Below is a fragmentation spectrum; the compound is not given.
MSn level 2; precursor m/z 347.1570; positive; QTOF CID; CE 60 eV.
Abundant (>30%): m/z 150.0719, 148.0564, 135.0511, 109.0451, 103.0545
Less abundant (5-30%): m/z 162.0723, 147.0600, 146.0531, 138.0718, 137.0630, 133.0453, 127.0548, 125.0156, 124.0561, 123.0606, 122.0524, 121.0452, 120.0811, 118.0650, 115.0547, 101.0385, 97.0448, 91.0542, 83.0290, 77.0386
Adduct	[M+H]+
Neutral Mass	346.1493
Fragments	133.0453 C9H6F+, 123.0606 C8H8F+, 109.0451 C7H6F+, 103.0545 C8H7+, 77.0386 C6H5+
Diagnostic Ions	109.0451 = fluorobenzyl; 77.0386 = phenyl
Formula	C19H20F2N2O2
Rdbe	10
Groups	amide, tertiary amine, benzene ring, morpholine, aryl fluoride
Smiles	NC(=O)C(Cc1ccc(F)cc1)N1CCOC(c2cccc(F)c2)C1
